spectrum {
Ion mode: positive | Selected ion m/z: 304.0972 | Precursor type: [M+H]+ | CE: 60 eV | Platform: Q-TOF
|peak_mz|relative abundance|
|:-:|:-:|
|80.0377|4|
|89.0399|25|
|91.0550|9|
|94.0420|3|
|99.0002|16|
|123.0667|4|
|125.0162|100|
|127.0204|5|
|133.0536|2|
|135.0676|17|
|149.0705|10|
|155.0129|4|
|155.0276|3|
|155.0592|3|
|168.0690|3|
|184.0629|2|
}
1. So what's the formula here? C14H14ClN5O
2. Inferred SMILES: COc1cccc(Cl)c1CNc1ccc2nc(C)nn2n1
